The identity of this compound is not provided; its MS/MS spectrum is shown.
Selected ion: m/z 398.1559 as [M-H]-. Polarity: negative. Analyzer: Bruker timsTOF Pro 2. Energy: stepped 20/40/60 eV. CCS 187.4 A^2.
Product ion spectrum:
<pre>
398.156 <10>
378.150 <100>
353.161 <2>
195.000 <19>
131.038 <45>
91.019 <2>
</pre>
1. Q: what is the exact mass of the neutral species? 399.1628
2. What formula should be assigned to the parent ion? C18H25FN3O4S-
3. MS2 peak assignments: 378.150 C18H24N3O4S-; 131.038 C8H5NO-
4. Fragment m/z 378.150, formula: C18H24N3O4S-
5. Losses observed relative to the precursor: FH (hydrogen fluoride) to 378.150
6. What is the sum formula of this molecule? C18H26FN3O4S
7. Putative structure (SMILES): CC(=O)Nc1cc(S(=O)(=O)N2CCCCC2C2CC(N)CCO2)ccc1F
8. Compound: N-(5-{[2-(4-aminooxan-2-yl)piperidin-1-yl]sulfonyl}-2-fluorophenyl)acetamide
